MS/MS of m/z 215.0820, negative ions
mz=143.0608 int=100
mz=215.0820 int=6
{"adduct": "[M-H]-", "neutral_mass": "216.0899", "formula": "C12H12N2O2", "smiles": "CC(C(=O)O)n1ccnc1-c1ccccc1", "instrument": "Orbitrap ID-X", "collision_energy": "20% (normalized)"}
